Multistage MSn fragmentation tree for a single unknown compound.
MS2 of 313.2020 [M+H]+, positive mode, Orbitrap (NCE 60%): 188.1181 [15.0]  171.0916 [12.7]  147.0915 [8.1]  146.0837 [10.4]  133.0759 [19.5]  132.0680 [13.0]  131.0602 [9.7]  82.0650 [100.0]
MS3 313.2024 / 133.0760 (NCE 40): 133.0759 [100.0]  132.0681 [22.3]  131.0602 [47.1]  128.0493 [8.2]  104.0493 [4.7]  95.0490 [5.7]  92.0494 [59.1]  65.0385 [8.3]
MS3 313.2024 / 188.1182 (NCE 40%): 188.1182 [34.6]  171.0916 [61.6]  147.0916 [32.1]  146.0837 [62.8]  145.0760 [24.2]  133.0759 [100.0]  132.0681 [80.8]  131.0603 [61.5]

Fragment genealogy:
C18H25N4O+, minus C7H11NO gives C11H14N3+
1. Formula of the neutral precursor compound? C18H24N4O
2. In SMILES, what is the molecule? Cc1cc(C)n(-c2ccccc2NC(=O)CCC2CCNC2)n1
